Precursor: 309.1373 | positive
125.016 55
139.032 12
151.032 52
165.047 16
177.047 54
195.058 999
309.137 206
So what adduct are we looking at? [M+H]+
Candidate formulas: C14H26ClO3P (-2.5 ppm), C16H21ClN2O2 (+2.8 ppm), C14H17FN4O3 (+5.0 ppm); 35 CHNOPSFCl formulas within 10 ppm
Candidate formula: C16H21ClN2O2
Fragment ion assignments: 195.058 C11H12ClO+; 177.047 C11H10Cl+; 151.032 C9H8Cl+; 125.016 C7H6Cl+
Characteristic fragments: 125.016 = chlorobenzyl
Output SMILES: C1COCCC1(C(=O)N1CCNCC1)c1ccccc1Cl
Which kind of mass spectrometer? Bruker timsTOF Pro 2
Collision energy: 20 eV
CCS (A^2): 160.9
